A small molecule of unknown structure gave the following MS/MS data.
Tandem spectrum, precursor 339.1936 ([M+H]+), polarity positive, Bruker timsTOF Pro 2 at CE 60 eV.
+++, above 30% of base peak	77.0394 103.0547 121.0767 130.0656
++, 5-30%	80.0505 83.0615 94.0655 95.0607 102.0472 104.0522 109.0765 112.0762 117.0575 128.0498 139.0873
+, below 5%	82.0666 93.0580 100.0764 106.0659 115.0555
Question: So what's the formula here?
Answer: C18H22N6O
Question: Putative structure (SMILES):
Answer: Cc1cnn(CC2CN(Cc3cn(-c4ccccc4)nn3)CCO2)c1
